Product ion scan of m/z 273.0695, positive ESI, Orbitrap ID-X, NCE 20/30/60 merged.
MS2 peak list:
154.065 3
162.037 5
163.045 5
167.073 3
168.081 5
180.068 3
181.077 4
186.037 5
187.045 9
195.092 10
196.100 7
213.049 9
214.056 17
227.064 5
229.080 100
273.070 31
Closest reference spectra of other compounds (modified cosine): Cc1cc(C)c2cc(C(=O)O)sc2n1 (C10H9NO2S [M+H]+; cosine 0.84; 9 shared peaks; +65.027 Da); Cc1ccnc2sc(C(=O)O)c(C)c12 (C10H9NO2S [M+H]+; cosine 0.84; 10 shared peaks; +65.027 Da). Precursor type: [M+H]+. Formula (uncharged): C14H12N2O2S. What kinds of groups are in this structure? carboxylic acid, pyridine, thiophene. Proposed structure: Cc1cc(C)c2c(-n3cccc3)c(C(=O)O)sc2n1.
